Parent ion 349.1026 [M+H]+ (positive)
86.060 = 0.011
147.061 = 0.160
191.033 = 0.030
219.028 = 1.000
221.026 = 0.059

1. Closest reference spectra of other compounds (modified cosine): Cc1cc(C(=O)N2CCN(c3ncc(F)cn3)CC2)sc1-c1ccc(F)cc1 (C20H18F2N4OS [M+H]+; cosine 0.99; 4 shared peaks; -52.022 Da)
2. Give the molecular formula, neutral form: C17H17FN2O3S
3. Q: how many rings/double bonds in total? 10
4. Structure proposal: Cc1cc(C(=O)N2CCOC(C(N)=O)C2)sc1-c1ccc(F)cc1
5. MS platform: Bruker timsTOF Pro 2
6. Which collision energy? 40 eV
7. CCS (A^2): 181.4
